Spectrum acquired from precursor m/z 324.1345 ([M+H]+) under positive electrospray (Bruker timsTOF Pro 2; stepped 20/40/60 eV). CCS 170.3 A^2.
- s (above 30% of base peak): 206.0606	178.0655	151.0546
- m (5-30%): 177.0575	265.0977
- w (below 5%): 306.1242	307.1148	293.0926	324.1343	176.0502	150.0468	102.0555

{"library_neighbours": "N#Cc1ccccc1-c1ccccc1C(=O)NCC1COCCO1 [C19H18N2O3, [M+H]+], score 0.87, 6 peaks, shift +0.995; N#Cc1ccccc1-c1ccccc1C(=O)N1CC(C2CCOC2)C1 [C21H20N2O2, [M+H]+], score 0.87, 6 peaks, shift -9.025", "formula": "C18H17N3O3", "precursor_ion": "C18H18N3O3+", "fragments": "206.0606 C14H8NO+; 178.0655 C13H8N+; 151.0546 C12H7+", "name": "3-({2'-cyano-[1,1'-biphenyl]-2-yl}formamido)-2-hydroxy-N-methylpropanamide", "smiles": "N(C)C(=O)C(O)CNC(=O)c1ccccc1-c1ccccc1C#N"}
